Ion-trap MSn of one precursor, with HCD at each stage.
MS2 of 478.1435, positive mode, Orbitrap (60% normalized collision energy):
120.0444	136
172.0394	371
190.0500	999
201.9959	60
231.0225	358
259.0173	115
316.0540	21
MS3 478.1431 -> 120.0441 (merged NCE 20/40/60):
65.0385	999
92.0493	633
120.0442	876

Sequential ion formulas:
C25H24N3O5S+ -(C18H18N2O4S)-> C7H6NO+
adduct: [M+H]+
formula: C25H23N3O5S
smiles: COC(=O)c1ccccc1NC(=O)CSc1nc2c(oc3ccccc32)c(=O)n1C1CCCC1
